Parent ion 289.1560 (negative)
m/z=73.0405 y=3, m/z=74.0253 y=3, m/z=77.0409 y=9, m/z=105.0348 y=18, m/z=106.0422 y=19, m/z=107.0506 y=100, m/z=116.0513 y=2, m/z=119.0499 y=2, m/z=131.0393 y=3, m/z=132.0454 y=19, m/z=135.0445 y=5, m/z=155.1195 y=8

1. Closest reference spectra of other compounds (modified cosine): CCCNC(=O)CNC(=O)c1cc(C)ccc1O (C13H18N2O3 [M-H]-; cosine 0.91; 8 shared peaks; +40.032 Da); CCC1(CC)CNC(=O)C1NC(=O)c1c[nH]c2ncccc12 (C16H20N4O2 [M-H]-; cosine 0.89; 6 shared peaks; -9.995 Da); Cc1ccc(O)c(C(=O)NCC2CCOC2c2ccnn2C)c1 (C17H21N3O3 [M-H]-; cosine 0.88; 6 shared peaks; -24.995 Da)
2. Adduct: [M-H]-
3. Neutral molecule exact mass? 290.1630
4. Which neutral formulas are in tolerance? C16H22N2O3 (+0.8 ppm), C13H23FN2O4 (-3.1 ppm), C10H23N6O2P (+4.4 ppm), C15H27ClO3 (-5.5 ppm), C16H25ClF2 (+6.9 ppm); 14 CHNOPSFCl formulas within 10 ppm
5. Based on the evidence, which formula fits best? C16H22N2O3
6. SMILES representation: C(=O)(NCC(=O)NC1CCCCC1)c1cc(C)ccc1O
7. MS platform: Bruker timsTOF Pro 2
8. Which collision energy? 60 eV
9. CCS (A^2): 172.6
